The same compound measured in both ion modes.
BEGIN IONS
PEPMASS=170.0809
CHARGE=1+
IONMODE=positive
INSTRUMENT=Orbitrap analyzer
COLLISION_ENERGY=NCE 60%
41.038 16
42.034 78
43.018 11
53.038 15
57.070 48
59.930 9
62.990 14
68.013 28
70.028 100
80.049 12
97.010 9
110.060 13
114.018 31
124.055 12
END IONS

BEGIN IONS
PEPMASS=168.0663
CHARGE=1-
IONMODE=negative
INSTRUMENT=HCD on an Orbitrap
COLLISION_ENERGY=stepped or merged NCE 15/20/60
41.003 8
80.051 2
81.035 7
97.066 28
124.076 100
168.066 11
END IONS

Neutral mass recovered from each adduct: 169.0736 from 170.0809 as [M+H]+; 169.0736 from 168.0663 as [M-H]-.
1. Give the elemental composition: C8H11NO3
2. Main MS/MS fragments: from the [M-H]- precursor, 124.076 C7H10NO-
3. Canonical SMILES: CC(C)(C)c1ocnc1C(=O)O
